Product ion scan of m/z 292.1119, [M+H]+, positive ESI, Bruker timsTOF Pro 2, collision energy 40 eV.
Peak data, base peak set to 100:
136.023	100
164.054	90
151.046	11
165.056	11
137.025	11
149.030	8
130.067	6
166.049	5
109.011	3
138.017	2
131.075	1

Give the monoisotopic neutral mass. 291.1041. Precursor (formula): C14H18N3O2S+. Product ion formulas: 164.054 C9H10NS+, 151.046 C8H9NS+, 149.030 C8H7NS+, 136.023 C7H6NS+, 130.067 C9H8N+, 109.011 C6H5S+. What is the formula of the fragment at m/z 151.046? C8H9NS+. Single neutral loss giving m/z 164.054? C5H8N2O2. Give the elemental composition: C14H17N3O2S. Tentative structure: O=C1CN(C(=O)CN2CCSc3ccccc32)CCN1.
